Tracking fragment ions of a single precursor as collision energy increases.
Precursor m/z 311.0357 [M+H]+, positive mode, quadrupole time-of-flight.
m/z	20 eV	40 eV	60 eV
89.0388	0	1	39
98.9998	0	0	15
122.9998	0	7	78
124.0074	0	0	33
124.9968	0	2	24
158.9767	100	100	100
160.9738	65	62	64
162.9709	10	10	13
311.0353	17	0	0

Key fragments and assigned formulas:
158.9767 C7H5Cl2+, 124.0074 C7H5Cl+, 122.9998 C7H4Cl+, 89.0388 C7H5+
Give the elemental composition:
C14H12Cl2N2O2
What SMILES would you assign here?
CC(=O)Nc1ccc(=O)n(Cc2ccc(Cl)c(Cl)c2)c1
